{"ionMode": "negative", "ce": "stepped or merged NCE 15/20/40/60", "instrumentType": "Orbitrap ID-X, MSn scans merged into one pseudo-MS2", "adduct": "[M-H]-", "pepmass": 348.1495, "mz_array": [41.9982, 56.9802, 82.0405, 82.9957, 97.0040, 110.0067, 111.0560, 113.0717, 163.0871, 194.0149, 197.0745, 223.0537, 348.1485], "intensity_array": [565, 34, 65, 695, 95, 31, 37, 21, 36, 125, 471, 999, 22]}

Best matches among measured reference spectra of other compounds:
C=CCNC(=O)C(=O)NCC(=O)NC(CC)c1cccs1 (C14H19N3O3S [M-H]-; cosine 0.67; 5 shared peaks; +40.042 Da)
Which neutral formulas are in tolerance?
C16H23N5O2S (-1.3 ppm), C10H22F3N5O5 (-1.5 ppm), C15H27NO6S (+2.5 ppm), C18H24ClN3O2 (+3.1 ppm); 25 CHNOPSFCl formulas within 5 ppm
What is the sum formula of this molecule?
C16H23N5O2S
Annotate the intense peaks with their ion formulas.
223.0537 C10H11N2O2S-, 197.0745 C9H13N2OS-, 111.0560 C5H7N2O-, 110.0067 C5H4NS-, 82.9957 C4H3S-, 82.0405 C3H4N3-, 41.9982 CNO-
Motif-indicating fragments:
41.9982 = cyanate
Top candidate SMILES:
CCCn1nccc1NC(=O)NC(CC)C(=O)NCc1cccs1
